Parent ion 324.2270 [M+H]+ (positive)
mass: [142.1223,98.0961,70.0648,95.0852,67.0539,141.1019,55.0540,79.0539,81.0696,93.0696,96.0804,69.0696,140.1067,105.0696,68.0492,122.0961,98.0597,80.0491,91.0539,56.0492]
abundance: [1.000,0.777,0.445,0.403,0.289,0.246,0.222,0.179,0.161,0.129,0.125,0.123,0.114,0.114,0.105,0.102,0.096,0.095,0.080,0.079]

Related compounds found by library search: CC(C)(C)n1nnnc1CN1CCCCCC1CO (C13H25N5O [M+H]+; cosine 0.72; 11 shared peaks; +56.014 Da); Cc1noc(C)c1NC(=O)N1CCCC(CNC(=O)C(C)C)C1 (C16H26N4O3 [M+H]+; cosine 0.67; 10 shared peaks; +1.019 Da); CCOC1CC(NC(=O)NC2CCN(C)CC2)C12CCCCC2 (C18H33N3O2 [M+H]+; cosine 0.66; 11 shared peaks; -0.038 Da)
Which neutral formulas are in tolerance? C11H30N7O2P (-0.4 ppm), C17H32ClF2N (+1.8 ppm), C17H29N3O3 (-3.6 ppm), C13H25N9O (+4.7 ppm); 8 CHNOPSFCl formulas within 5 ppm
Empirical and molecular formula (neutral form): C17H29N3O3
Identify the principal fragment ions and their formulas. 142.1223 C8H16NO+; 141.1019 C7H13N2O+; 98.0961 C6H12N+; 95.0852 C7H11+; 79.0539 C6H7+; 70.0648 C4H8N+; 67.0539 C5H7+; 55.0540 C4H7+
What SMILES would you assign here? CC(=O)N1CCC(NC(=O)N2CCC(C3CCOC3)C2)C(C)C1
Instrument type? Orbitrap ID-X
CE: NCE 60%
